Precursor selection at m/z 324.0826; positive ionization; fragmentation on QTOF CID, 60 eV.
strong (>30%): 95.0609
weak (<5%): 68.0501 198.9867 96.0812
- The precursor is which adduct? [M+H]+
- Deduce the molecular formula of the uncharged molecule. C13H18BrN5
- Peak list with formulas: 95.0609 C5H7N2+
- DBE: 7
- Connectivity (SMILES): Cn1nccc1CN1CCC(n2cc(Br)cn2)CC1
